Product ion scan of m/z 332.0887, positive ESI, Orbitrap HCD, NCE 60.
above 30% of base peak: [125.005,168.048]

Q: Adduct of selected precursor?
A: [M+H]+
Q: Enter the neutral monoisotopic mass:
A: 331.0813
Q: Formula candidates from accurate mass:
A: C16H17N3OS2 (+0.4 ppm), C8H19ClFN7S2 (-0.5 ppm), C10H14ClF4N5O (-2.6 ppm), C9H15F2N3O8 (-3.9 ppm), C10H20Cl2FN5S (+4.1 ppm); 34 CHNOPSFCl formulas within 5 ppm
Q: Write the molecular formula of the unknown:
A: C16H17N3OS2
Q: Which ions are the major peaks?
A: 168.048 C8H10NOS+; 125.005 C6H5OS+
Q: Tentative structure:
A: c1ccsc1-c1cc(C)n(CCNC(=O)c2cc(C)cs2)n1
